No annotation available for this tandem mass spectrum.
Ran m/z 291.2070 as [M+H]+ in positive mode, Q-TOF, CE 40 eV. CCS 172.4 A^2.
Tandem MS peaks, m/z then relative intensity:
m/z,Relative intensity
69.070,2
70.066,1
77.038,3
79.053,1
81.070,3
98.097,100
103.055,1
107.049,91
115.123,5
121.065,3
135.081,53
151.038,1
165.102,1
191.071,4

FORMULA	C17H26N2O2
GROUPS	amide; primary amine; benzene ring; piperidine
SMILES	CCOc1ccc(CCC(=O)N2CCC(N)CC2C)cc1
